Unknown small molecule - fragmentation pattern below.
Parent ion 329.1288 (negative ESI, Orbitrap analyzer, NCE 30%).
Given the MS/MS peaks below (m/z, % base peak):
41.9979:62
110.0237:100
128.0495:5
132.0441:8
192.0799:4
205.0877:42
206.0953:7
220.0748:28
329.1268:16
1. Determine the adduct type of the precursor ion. [M-H]-
2. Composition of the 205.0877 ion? C15H11N-
3. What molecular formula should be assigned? C21H18N2O2
4. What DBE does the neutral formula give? 14
5. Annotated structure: O=C(NCC(c1ccccc1)c1c[nH]c2ccccc12)c1ccco1
